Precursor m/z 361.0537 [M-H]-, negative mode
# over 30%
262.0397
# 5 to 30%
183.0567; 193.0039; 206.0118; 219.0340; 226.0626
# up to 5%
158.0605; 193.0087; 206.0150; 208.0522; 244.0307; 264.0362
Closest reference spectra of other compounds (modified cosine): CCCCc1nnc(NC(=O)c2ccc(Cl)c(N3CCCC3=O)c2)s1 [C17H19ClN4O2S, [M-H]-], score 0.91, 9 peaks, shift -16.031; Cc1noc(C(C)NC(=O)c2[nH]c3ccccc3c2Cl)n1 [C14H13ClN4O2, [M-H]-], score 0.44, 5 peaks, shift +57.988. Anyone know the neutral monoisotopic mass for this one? 362.0604. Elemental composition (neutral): C16H15ClN4O2S. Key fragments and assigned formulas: 183.0567 C11H7N2O-; 158.0605 C10H8NO-. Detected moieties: amide, lactam, benzene ring, aryl chloride. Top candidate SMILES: O=C(Nc1nnc(C2CC2)s1)c1ccc(Cl)c(N2CCCC2=O)c1. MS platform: Bruker timsTOF Pro 2. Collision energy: 60 eV. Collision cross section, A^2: 192.8.
